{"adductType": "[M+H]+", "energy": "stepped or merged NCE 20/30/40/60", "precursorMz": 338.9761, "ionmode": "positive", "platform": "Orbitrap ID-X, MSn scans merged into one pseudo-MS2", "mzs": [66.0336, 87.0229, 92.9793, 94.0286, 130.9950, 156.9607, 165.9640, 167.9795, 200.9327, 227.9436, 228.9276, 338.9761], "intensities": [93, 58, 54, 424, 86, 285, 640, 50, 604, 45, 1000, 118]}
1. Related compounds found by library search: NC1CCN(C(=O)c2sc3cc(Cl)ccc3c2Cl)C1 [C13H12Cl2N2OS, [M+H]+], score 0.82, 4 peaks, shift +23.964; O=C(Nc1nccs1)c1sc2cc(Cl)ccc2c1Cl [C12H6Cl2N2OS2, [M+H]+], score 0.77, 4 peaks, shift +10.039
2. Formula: C14H8Cl2N2O2S
3. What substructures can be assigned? amide, benzene ring, furan, thiophene, aryl chloride
4. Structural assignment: c1cc(C=NNC(=O)c2sc3cccc(Cl)c3c2Cl)co1
